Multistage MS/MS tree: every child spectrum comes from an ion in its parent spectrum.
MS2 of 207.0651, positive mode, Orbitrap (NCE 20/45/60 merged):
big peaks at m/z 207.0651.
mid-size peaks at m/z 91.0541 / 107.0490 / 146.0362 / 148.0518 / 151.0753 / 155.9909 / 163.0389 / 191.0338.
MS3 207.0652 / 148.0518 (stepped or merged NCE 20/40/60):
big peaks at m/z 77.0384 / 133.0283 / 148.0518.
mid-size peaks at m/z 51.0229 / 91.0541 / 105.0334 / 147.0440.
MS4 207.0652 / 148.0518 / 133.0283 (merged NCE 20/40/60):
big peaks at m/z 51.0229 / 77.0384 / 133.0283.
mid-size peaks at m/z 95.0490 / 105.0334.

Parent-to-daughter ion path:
C11H11O4+, minus C2H3O2 gives C9H8O2+, minus CH3 gives C8H5O2+
Adduct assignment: [M+H]+
Which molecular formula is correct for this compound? C11H10O4
Which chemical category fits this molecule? Phenylpropanoids and polyketides / Coumarins and derivatives
Compound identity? Scoparone
Assigned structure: c1c(OC)c(OC)cc2oc(=O)ccc12
Known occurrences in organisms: Artemisia capillaris, Artemisia scoparia, Zanthoxylum nitidum, Citrus reticulata and others
